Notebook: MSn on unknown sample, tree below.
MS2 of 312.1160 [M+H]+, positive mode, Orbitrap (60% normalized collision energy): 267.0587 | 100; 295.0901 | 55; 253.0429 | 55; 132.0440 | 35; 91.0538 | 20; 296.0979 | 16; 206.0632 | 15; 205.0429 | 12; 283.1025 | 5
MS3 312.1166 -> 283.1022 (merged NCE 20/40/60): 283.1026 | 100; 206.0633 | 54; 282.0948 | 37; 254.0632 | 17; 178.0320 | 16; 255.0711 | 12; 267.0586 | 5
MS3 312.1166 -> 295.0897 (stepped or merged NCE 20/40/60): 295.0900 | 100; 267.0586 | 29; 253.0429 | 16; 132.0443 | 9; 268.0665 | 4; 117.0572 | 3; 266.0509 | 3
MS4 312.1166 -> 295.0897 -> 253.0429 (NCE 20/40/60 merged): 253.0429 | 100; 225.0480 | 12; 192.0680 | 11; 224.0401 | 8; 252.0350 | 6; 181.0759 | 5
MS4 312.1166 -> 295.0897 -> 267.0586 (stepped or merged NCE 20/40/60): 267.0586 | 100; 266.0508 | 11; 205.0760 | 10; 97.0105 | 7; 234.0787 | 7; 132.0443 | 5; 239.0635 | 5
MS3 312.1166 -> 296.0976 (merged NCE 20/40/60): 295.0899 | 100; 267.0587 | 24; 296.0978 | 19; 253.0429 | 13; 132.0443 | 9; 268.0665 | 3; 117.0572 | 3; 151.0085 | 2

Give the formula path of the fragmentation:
C17H18N3OS+ -(HN2)-> C17H17NOS+
C17H18N3OS+ -(H3N)-> C17H15N2OS+ -(C3H6)-> C14H9N2OS+
C17H18N3OS+ -(H3N)-> C17H15N2OS+ -(C2H4)-> C15H11N2OS+
C17H18N3OS+ -(H2N)-> C17H16N2OS+
FORMULA	C17H17N3OS
SMILES	Nn1c(Cc2ccccc2)nc2sc3c(c2c1=O)CCCC3
